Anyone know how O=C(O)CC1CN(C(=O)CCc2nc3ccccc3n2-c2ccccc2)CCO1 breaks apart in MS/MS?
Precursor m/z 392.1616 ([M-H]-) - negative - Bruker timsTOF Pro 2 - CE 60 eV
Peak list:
tall [> 30 %]: 130.0536 [C8H6N2-] 145.0771 [C9H9N2-] 206.0846 219.0925 [C15H11N2-]
medium [5–30 %]: 117.0352 117.0463 [C7H5N2-] 193.0771 [C13H9N2-] 217.0767 221.1087 [C15H13N2-] 231.0910 [C16H11N2-]
CCS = 195.2
